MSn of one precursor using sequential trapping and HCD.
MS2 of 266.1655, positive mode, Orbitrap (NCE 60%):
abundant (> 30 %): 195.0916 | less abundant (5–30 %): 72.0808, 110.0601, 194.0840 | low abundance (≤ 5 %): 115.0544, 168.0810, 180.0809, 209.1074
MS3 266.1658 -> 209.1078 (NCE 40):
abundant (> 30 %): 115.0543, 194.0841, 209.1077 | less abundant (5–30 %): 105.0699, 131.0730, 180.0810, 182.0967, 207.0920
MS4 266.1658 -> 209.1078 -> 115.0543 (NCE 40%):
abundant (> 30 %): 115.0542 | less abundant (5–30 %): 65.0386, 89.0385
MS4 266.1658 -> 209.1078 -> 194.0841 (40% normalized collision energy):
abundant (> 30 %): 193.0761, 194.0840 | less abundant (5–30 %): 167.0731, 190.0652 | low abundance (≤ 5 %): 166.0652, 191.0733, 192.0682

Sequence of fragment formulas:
C17H20N3+ -(C3H7N)-> C14H13N2+ -(C5H6N2)-> C9H7+
C17H20N3+ -(C3H7N)-> C14H13N2+ -(CH3)-> C13H10N2+
ADDUCT	[M+H]+
FORMULA	C17H19N3
SMILES	CN1CCN2c3ncccc3Cc3ccccc3C2C1
NAME	mirtazapine
